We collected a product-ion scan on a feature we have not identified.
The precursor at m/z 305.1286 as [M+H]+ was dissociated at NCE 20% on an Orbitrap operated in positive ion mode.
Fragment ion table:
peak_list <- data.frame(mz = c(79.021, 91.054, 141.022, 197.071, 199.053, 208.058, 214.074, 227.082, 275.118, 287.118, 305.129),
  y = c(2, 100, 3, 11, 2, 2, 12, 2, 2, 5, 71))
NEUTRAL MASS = 304.1212
PRECURSOR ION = C19H17N2O2+
FRAGMENTS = 214.074 C12H10N2O2+; 197.071 C12H9N2O+; 91.054 C7H7+
FORMULA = C19H16N2O2
CLASS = Indazoles
SMILES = OCc1ccc(-c2nn(Cc3ccccc3)c3ccccc23)o1
NAME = yc-1
